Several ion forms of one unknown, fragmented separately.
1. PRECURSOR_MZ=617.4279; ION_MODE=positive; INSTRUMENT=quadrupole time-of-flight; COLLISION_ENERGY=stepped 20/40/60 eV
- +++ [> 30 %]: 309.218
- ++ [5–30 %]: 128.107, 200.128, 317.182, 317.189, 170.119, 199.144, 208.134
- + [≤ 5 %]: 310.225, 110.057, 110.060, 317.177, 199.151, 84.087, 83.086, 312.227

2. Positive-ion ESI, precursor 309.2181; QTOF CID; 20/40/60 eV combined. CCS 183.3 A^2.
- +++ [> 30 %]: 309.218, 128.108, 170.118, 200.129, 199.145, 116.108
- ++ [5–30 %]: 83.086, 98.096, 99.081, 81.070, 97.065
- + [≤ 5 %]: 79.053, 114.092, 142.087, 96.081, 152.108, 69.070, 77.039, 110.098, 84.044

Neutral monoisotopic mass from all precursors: 308.2103 from 617.4279 as [2M+H]+, 308.2108 from 309.2181 as [M+H]+.
formula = C17H28N2O3
fragments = from the [M+H]+ precursor, 199.145 C10H19N2O2+, 170.118 C9H16NO2+, 128.108 C7H14NO+, 116.108 C6H14NO+, 83.086 C6H11+
smiles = O=C(C1CN(C(=O)C2CCCCC2)C1)N1CCC(CCO)C1
